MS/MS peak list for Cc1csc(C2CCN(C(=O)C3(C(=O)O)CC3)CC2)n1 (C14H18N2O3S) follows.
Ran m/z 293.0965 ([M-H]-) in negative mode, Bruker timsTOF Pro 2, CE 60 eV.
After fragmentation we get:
+++ [over 30%] | 110.0604
++ [5 to 30%] | 83.0489	98.0615	150.0382
CCS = 250.9
